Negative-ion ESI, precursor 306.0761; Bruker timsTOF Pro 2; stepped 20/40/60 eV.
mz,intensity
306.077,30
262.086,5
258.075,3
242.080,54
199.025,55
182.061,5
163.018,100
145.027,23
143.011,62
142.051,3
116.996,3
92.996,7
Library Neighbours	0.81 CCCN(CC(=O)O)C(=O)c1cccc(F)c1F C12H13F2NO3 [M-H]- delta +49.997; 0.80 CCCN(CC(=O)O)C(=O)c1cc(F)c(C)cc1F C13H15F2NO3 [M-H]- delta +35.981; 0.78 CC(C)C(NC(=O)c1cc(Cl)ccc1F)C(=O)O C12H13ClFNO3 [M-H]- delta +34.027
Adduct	[M-H]-
Formula	C13H13F4NO3
Fragments	199.025 C9H4F3NO-, 163.018 C7H3F4-, 143.011 C7H2F3-
Groups	carboxylic acid; amide; benzene ring; trifluoromethyl; aryl fluoride
Smiles	OC(=O)C(NC(=O)c1cccc(C(F)(F)F)c1F)C(C)C
